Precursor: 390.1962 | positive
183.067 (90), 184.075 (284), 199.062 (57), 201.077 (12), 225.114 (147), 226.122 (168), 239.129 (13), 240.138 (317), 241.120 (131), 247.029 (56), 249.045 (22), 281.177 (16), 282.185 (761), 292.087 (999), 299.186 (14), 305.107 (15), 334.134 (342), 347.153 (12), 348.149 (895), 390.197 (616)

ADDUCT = [M+H]+
CANDIDATE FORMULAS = C19H27N5O2S (+1.0 ppm), C15H32FNO7S (+1.5 ppm), C14H28ClN9S (+3.2 ppm), C11H23F4N9O2 (-5.6 ppm), C22H29FNO2P (-7.9 ppm); 76 CHNOPSFCl formulas within 10 ppm
FORMULA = C19H27N5O2S
FRAGMENTS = 348.149 C16H22N5O2S+, 334.134 C15H20N5O2S+, 292.087 C12H14N5O2S+, 225.114 C13H13N4+
RDBE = 9
SMILES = CCCCn1c(-c2cnn(C(C)C)c2)nc2cc(S(=O)(=O)N(C)C)ccc21
INSTRUMENT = Bruker timsTOF Pro 2
COLLISION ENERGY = 40 eV
CCS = 202.7
